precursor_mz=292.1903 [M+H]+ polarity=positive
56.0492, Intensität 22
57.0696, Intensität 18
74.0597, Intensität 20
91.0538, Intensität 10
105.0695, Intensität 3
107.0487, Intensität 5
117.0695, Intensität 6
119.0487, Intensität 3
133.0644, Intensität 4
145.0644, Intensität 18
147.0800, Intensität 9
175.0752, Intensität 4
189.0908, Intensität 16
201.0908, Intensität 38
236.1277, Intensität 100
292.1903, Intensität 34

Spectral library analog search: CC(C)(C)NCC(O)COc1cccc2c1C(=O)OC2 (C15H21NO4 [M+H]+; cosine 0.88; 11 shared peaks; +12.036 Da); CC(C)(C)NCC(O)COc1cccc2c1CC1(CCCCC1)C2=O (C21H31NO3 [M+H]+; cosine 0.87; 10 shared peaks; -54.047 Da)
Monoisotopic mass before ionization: 291.1834
Which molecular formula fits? C17H25NO3
Peak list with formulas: 236.1277 C13H18NO3+; 201.0908 C13H13O2+; 189.0908 C12H13O2+; 145.0644 C10H9O+; 91.0538 C7H7+; 74.0597 C3H8NO+; 57.0696 C4H9+; 56.0492 C3H6N+
Key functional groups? ketone; alcohol; secondary amine; benzene ring
Name: Levobunolol
Enter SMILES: CC(C)(C)NCC(O)COc1cccc2c1CCCC2=O
Instrument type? Orbitrap ID-X
Energy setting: NCE 20/30/60 merged
